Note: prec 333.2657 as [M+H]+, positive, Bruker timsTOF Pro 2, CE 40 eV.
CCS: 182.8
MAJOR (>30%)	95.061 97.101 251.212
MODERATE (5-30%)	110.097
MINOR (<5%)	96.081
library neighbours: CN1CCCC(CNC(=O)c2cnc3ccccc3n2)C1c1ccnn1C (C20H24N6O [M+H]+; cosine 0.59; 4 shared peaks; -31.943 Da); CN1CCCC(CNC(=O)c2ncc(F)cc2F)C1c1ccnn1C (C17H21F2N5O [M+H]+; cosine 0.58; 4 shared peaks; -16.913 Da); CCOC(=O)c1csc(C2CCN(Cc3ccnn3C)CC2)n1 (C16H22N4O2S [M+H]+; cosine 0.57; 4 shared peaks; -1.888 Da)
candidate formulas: C19H32N4O (+2.4 ppm), C17H37N2O2P (-2.5 ppm), C19H40S2 (+3.9 ppm), C16H36N4OS (-7.7 ppm); 8 CHNOPSFCl formulas within 10 ppm
formula: C19H32N4O
fragments: 251.212 C15H27N2O+; 110.097 C7H12N+; 97.101 C7H13+; 95.061 C5H7N2+
groups: amide; tertiary amine; pyrrolidine; imidazole
name: 1-ethyl-N-(2-{1-[(1-methyl-1H-imidazol-2-yl)methyl]pyrrolidin-3-yl}ethyl)cyclopentane-1-carboxamide
smiles: C1CCCC1(CC)C(=O)NCCC1CCN(Cc2nccn2C)C1
